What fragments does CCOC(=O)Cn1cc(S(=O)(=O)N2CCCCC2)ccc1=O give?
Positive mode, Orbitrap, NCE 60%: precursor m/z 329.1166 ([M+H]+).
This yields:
53.038; 8 | 80.049; 71 | 84.081; 85 | 95.060; 8 | 96.044; 10 | 107.060; 17 | 108.044; 81 | 124.039; 47 | 148.042; 18 | 161.107; 37 | 162.091; 15 | 163.123; 58 | 164.107; 13 | 172.006; 18 | 191.118; 100 | 255.080; 34
